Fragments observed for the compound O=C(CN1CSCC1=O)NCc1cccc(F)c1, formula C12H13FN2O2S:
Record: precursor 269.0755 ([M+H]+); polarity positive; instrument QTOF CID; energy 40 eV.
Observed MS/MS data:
- +++ [>30%]: 88.022 109.045 116.016
- ++ [5-30%]: 83.029 144.013
- + [<5%]: 138.072
Ion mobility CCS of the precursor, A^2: 162.7
